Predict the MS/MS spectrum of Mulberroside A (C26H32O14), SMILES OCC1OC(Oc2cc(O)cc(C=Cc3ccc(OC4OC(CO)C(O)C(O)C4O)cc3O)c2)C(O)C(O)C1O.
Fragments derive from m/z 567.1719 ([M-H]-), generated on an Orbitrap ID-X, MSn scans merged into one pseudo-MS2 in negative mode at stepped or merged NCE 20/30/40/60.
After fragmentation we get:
m/z 243.066 | 358 (C14H11O4-) / 225.055 | 267 (C14H9O3-) / 201.056 | 178 (C12H9O3-) / 199.076 | 387 (C13H11O2-) / 175.076 | 1000 / 173.061 | 100 (C11H9O2-) / 159.045 | 383 (C10H7O2-) / 157.066 | 383 / 155.087 | 119 / 131.087 | 90 / 115.055 | 145 / 41.003 | 354 (C2HO-).
